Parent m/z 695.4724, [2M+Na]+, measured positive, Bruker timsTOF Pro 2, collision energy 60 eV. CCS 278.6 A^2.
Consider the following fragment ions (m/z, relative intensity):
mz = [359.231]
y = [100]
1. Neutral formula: C19H32N2O3
2. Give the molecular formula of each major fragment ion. 359.231 C19H32N2NaO3+
